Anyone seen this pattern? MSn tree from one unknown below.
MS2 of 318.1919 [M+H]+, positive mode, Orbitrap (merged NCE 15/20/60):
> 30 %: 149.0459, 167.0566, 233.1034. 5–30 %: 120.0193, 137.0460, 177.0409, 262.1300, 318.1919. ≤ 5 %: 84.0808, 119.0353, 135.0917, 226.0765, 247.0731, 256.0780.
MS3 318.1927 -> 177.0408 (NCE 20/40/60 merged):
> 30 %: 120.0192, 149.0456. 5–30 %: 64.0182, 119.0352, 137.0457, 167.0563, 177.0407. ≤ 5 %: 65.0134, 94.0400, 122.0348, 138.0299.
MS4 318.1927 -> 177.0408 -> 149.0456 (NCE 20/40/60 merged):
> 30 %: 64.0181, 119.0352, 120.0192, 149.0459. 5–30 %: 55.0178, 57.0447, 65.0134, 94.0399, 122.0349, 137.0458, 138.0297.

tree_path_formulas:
C16H24N5O2+ -(C9H19N)-> C7H5N4O2+ -(CO)-> C6H5N4O+
- Write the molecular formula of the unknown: C16H23N5O2
- SMILES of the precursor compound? CC(C)(C)n1ncc2c(=O)n(CC(=O)NC3CCCC3)cnc21
